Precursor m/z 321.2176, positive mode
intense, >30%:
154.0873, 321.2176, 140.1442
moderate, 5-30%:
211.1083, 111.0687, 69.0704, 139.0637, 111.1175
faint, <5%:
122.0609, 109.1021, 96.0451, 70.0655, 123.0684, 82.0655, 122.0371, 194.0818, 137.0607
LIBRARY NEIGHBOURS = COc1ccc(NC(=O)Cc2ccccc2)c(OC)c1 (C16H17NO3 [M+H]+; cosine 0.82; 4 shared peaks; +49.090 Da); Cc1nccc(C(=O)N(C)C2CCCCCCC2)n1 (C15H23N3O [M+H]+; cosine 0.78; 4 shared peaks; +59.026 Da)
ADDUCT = [M+H]+
CANDIDATE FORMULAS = C18H28N2O3 (+1.0 ppm), C15H29FN2O4 (-2.5 ppm), C18H31ClF2 (+6.5 ppm), C18H28F4 (-7.5 ppm), C15H32N2O3S (-9.5 ppm); 15 CHNOPSFCl formulas within 10 ppm
FORMULA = C18H28N2O3
PRECURSOR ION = C18H29N2O3+
SMILES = c1c(NC(=O)CNC2CCC(C)C(C)C2)cc(OC)cc1OC
NAME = N-(3,5-dimethoxyphenyl)-2-[(3,4-dimethylcyclohexyl)amino]acetamide
INSTRUMENT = Bruker timsTOF Pro 2
COLLISION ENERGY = stepped 20/40/60 eV
CCS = 187.2
